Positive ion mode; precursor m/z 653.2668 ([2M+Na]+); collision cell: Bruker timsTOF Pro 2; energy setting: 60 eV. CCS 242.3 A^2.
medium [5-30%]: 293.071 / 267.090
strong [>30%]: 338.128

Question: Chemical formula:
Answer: C17H18FN3O2
Question: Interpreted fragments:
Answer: 267.090 C14H13FN2NaO+
Question: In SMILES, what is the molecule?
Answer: C(NC(=O)NCC)c1cccc(NC(=O)c2cccc(F)c2)c1
